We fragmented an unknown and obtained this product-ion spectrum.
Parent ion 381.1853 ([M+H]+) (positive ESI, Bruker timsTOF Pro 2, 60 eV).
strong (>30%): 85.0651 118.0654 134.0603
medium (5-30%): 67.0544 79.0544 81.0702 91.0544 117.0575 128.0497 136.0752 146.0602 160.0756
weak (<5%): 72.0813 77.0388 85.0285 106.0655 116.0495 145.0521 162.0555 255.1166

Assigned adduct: [M+H]+. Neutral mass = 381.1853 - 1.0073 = 380.1780 Da.
Of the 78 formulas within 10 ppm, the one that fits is C19H28N2O4S (+2.7 ppm, RDBE 7).
Proposed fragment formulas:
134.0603 C8H8NO+, loss of C11H21NO3S
118.0654 C8H8N+, loss of C11H21NO4S
117.0575 C8H7N+, loss of C11H22NO4S
91.0544 C7H7+, loss of C12H22N2O4S; benzyl/tropylium
85.0651 C5H9O+, loss of C14H20N2O3S
Candidate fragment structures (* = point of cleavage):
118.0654 *c1ccc2c(c1)CCN2*
117.0575 *c1ccc2c(c1)CCN2*
85.0651 *C1CCCCO1
The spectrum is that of N,N-diethyl-1-[2-(oxan-2-yl)acetyl]-2,3-dihydro-1H-indole-5-sulfonamide, C19H28N2O4S, SMILES CCN(CC)S(=O)(=O)c1ccc2c(c1)CCN2C(=O)CC1CCCCO1.
